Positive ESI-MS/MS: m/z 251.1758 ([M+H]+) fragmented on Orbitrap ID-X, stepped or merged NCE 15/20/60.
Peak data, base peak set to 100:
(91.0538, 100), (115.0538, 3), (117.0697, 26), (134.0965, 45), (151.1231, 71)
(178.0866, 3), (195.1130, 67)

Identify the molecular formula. C14H22N2O2. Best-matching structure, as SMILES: CC(C)(C)OC(=O)NC(CN)Cc1ccccc1.
